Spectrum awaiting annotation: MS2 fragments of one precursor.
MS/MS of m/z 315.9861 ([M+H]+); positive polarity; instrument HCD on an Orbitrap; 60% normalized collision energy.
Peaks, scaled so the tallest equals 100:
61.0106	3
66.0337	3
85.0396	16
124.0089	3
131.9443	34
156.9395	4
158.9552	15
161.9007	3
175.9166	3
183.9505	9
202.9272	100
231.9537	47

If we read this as [M+H]+, the neutral should be 315.9861 - 1.0073 = 314.9788 Da.
Allowing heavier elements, C9H10BrN5OS fits at -0.4 ppm (RDBE 7).
Fragment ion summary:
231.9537 C6H7BrN3S+, loss of C3H4N2O
202.9272 C5H4BrN2S+, loss of C4H7N3O
183.9505 C5H3BrN3+, loss of C4H8N2OS
158.9552 C4H4BrN2+, loss of C5H7N3OS
156.9395 C4H2BrN2+, loss of C5H9N3OS
124.0089 C5H4N2S+, loss of C4H7BrN3O
85.0396 C3H5N2O+, loss of C6H6BrN3S
Here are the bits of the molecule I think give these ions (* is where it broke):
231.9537 *CNc1nc(SC)ncc1Br
202.9272 *c1nc(SC)ncc1Br
183.9505 *CNc1nc(*)ncc1Br
158.9552 *c1ncc(Br)c(*)n1
Record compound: 5-bromo-N-[(5-methyl-1,3,4-oxadiazol-2-yl)methyl]-2-(methylsulfanyl)pyrimidin-4-amine [C9H10BrN5OS] CSc1ncc(Br)c(NCc2nnc(C)o2)n1
